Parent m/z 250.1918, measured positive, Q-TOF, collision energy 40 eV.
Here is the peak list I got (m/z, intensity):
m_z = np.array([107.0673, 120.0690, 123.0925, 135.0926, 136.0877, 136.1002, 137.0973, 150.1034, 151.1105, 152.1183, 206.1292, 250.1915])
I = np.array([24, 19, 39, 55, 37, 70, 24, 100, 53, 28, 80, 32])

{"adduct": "[M+H]+", "formula": "C14H23N3O", "smiles": "CCC(CC)C(=O)NCc1ccnc(N(C)C)c1"}
